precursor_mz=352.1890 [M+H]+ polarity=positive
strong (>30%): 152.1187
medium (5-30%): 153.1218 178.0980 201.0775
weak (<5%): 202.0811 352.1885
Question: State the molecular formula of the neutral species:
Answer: C18H21N7O
Question: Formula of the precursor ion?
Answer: C18H22N7O+
Question: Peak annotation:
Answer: 201.0775 C10H9N4O+, 178.0980 C9H12N3O+, 152.1187 C8H14N3+
Question: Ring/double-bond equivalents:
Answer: 12
Question: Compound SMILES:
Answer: c1cn(Cc2ccncc2)nc1NC(=O)N1CCC(c2nccn2C)C1
Question: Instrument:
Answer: Bruker timsTOF Pro 2
Question: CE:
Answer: 20 eV
Question: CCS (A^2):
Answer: 252.4
